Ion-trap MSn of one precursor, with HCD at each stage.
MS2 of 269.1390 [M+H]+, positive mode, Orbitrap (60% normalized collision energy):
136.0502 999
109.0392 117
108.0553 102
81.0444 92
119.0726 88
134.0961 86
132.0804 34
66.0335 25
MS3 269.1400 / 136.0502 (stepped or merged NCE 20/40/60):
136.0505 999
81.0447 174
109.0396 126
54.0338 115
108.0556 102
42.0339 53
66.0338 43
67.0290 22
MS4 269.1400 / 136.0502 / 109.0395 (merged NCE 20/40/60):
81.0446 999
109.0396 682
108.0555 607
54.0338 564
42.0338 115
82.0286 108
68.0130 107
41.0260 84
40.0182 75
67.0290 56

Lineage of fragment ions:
C15H17N4O+, minus C9H11N gives C6H6N3O+, minus CHN gives C5H5N2O+
{"formula": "C15H16N4O", "smiles": "Cc1ccc2c(c1)CCN2C(=O)Nc1cnc(C)nc1"}
